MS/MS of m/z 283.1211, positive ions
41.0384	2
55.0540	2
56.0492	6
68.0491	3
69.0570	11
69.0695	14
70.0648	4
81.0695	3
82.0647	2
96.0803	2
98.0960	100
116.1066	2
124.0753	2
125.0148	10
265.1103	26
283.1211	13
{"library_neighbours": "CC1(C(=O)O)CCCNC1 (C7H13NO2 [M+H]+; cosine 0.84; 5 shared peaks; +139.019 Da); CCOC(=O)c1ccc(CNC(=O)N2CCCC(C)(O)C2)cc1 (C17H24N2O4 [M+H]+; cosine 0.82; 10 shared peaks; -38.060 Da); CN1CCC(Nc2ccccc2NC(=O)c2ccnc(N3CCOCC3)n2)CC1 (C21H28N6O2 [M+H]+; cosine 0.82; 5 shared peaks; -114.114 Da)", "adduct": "[M+H]+", "formula": "C14H19ClN2O2", "precursor_ion": "C14H20ClN2O2+", "fragments": "265.1103 C14H18ClN2O+, 125.0148 C7H6Cl+, 98.0960 C6H12N+, 70.0648 C4H8N+, 69.0695 C5H9+, 69.0570 C4H7N+, 68.0491 C4H6N+, 56.0492 C3H6N+", "diagnostic_ions": "125.0148 = chlorobenzyl, 70.0648 = pyrrolinium (proline/pyrrolidine immonium)", "groups": "alcohol; urea; benzene ring; pyrrolidine; aryl chloride", "smiles": "Clc1cccc(CNC(=O)N2CCC(O)(CC)C2)c1", "instrument": "Orbitrap ID-X", "collision_energy": "merged NCE 15/20/60"}
